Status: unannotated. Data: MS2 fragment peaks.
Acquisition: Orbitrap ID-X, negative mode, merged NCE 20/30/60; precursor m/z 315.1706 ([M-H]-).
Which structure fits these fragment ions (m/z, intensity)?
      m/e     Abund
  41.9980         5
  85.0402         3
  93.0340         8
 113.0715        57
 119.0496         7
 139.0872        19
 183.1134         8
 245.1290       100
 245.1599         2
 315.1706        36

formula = C18H24N2O3
smiles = CCCC(=O)N1CCCC1C(=O)NC1COc2ccccc2C1
